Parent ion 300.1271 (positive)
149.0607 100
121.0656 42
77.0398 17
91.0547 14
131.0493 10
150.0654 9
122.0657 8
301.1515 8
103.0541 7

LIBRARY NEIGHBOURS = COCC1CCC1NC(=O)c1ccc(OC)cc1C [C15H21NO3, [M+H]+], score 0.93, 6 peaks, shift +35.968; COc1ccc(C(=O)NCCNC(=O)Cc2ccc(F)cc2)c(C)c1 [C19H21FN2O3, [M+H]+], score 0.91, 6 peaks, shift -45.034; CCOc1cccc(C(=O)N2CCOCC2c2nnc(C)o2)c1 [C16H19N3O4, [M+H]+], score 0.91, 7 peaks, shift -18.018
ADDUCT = [M+H]+
CANDIDATE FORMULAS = C14H21NO4S (+2.3 ppm), C14H22ClN3S (-8.3 ppm), C14H18FNO5 (+9.8 ppm); 28 CHNOPSFCl formulas within 10 ppm
FORMULA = C14H21NO4S
FRAGMENTS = 149.0607 C9H9O2+; 121.0656 C8H9O+; 77.0398 C6H5+
DIAGNOSTIC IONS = 91.0547 = benzyl/tropylium; 77.0398 = phenyl
NAME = 4-[(2,2-dimethylpropanesulfonamido)methyl]-2-methylbenzoic acid
SMILES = Cc1cc(CNS(=O)(=O)CC(C)(C)C)ccc1C(=O)O
INSTRUMENT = Bruker timsTOF Pro 2
COLLISION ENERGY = 20/40/60 eV combined
CCS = 176.0
